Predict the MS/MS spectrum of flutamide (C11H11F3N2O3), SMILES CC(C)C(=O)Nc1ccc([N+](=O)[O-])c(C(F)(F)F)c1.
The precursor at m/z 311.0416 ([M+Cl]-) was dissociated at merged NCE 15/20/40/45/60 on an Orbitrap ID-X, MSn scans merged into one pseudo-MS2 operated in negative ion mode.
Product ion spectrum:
41.9983 6 CNO-
45.9931 24 NO2-
160.0373 12 C7H5F3N-
182.0052 9
183.0115 5
202.0113 42
205.0222 18
275.0635 100 C11H10F3N2O3-
